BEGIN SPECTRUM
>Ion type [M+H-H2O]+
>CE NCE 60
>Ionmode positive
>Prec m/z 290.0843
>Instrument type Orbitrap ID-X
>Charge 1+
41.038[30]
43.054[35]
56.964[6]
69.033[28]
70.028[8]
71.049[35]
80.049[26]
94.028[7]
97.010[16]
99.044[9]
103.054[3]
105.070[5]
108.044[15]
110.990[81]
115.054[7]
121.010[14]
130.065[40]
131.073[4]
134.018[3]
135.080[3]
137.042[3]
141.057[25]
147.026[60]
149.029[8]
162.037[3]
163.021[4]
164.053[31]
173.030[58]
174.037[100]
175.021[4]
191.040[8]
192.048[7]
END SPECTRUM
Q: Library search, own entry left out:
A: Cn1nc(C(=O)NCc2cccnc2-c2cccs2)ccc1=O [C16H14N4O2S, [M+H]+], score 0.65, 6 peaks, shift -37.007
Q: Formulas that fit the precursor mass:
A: C13H19F2NOS2 (-0.1 ppm), C15H17NO4S (-0.8 ppm), C9H20Cl2FN3O3 (+3.3 ppm), C8H20ClFN3O4P (+3.9 ppm), C6H16F3N7S2 (+4.9 ppm); 25 CHNOPSFCl formulas within 5 ppm
Q: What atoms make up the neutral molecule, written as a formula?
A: C15H17NO4S
Q: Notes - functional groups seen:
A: amide, alcohol, furan, thiophene
Q: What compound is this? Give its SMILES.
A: O=C(NCC(O)c1ccc(-c2cccs2)o1)C1CCOC1
